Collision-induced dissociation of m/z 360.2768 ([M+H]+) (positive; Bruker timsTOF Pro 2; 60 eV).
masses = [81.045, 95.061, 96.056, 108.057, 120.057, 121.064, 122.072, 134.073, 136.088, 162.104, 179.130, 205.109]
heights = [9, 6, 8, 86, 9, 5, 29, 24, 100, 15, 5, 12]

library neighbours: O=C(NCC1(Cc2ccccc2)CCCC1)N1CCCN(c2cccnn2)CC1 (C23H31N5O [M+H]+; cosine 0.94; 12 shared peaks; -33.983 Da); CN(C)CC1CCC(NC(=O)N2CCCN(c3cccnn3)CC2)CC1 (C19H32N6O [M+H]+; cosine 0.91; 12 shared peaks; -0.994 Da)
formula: C20H33N5O
fragments: 136.088 C7H10N3+; 122.072 C6H8N3+; 108.057 C5H6N3+
smiles: CCCCC1CCC(NC(=O)N2CCCN(c3cccnn3)CC2)CC1
